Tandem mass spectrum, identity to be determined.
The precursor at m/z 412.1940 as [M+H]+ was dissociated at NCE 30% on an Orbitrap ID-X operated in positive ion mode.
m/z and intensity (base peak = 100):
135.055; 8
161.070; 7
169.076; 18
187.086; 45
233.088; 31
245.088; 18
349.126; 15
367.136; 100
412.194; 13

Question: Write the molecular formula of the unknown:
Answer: C22H23F2N5O
Question: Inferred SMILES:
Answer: C(=O)(c1cccnc1N1CCC(c2ncc(-c3ccc(F)c(F)c3)[nH]2)CC1)N(C)C
